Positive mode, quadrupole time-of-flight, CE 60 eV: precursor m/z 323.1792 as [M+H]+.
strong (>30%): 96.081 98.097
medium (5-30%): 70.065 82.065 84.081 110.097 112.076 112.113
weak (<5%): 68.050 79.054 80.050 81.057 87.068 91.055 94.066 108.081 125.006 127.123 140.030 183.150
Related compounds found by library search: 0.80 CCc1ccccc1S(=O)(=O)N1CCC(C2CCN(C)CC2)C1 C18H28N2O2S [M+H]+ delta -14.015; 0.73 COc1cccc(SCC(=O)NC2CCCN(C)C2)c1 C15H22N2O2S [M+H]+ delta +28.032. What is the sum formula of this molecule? C17H26N2O2S. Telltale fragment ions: 84.081 = tetrahydropyridinium (piperidine type). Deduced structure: C(C)(Oc1ccc(SC)cc1)C(=O)NCC1CCCN(C)C1. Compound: N-[(1-methylpiperidin-3-yl)methyl]-2-[4-(methylsulfanyl)phenoxy]propanamide.
